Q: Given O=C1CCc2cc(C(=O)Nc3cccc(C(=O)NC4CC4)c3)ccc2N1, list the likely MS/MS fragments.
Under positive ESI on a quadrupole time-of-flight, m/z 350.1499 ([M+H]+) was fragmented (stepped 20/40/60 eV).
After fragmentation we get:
	118.065 (10)
	146.060 (11)
	174.055 (100)
	222.092 (8)
	265.098 (3)
	293.093 (97)
